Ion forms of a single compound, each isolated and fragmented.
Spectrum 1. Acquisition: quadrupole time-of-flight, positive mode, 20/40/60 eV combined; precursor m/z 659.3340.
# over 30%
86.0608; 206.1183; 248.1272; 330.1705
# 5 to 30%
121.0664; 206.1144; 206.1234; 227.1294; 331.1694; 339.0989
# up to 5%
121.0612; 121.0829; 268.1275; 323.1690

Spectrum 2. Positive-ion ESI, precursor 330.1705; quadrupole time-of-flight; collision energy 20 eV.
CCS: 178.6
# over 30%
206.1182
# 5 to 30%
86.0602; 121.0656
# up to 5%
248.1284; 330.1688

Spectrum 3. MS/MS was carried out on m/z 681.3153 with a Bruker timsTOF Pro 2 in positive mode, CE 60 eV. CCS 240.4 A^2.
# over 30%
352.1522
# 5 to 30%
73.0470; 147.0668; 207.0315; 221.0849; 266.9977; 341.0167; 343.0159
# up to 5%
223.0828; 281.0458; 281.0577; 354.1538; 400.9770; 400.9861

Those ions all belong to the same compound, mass 329.1634 from 659.3340 as [2M+H]+, 329.1632 from 330.1705 as [M+H]+, 329.1630 from 681.3153 as [2M+Na]+.
1. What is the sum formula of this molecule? C19H23NO4
2. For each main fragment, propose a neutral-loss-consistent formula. from the [M+H]+ precursor, 206.1182 C12H16NO2+, 121.0656 C8H9O+, 86.0602 C4H8NO+
3. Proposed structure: c1(OC)ccc(CCC(=O)N2CCOCC2c2ccc(C)o2)cc1
